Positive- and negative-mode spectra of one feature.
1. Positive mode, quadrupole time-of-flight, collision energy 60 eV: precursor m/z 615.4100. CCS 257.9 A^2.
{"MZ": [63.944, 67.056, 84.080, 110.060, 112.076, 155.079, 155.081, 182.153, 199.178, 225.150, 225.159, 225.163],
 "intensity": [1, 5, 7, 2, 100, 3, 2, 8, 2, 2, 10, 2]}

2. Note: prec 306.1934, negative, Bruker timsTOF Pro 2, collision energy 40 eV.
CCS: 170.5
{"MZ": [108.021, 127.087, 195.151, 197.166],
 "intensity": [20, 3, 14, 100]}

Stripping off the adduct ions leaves 307.2014 from 615.4100 as [2M+H]+, 307.2007 from 306.1934 as [M-H]-.
Q: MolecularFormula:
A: C15H25N5O2
Q: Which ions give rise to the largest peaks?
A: from the [2M+H]+ precursor, 225.159 C12H21N2O2+, 182.153 C11H20NO+, 112.076 C6H10NO+, 84.080 C5H10N+, 67.056 C5H7+
Q: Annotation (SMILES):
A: CC(C)C(C)NC(=O)C1CCN(C(=O)Nc2cn[nH]c2)CC1
